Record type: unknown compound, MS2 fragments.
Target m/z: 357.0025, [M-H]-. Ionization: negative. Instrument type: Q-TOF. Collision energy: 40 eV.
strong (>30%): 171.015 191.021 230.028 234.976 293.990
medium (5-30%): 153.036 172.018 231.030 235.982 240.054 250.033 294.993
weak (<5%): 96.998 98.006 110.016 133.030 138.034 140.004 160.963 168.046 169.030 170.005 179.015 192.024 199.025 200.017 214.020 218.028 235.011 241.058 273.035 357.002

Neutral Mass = 358.0093
Precursor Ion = C13H10FN2O5S2-
Fragments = 293.990 C12H8NO4S2-; 153.036 C8H6FO2-; 133.030 C8H5O2-
Formula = C13H11FN2O5S2
Rdbe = 9
Groups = ester; amide; methoxy; aniline nitrogen; sulfonamide; benzene ring; thiophene
Smiles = COC(=O)c1ccc(S(=O)(=O)Nc2ccsc2C(N)=O)c(F)c1
